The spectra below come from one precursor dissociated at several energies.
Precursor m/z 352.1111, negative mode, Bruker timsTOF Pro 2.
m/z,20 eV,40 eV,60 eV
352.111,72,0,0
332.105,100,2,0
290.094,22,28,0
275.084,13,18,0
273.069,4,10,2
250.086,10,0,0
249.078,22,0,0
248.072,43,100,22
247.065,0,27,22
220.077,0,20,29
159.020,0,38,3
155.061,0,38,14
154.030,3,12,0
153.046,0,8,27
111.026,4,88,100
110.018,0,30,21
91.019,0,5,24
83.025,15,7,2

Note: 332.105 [C19H14N3O3-] is the top peak at low CE, replaced by 111.026 [C6H4FO-] once the energy is high.
{"adduct": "[M-H]-", "fragments": "332.105 C19H14N3O3-; 250.086 C16H12NO2-; 249.078 C16H11NO2-; 220.077 C15H10NO-; 154.030 C10H4NO-; 111.026 C6H4FO-; 91.019 C6H3O-; 83.025 C3H3N2O-", "formula": "C19H16FN3O3", "smiles": "Cc1nnc(C2Cc3ccccc3CN2C(=O)c2c(O)cccc2F)o1"}
